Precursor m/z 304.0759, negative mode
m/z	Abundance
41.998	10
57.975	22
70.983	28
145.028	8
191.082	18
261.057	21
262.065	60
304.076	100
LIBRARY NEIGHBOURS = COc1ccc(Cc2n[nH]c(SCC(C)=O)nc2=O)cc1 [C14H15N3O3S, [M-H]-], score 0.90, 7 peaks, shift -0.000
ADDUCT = [M-H]-
NEUTRAL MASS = 305.0834
FORMULA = C14H15N3O3S
DIAGNOSTIC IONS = 41.998 = cyanate
GROUPS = amide; thioether; morpholine; furan
SMILES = O=C(CSc1ccc(-c2ccco2)nn1)N1CCOCC1
INSTRUMENT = Orbitrap ID-X
COLLISION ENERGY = stepped or merged NCE 20/30/60
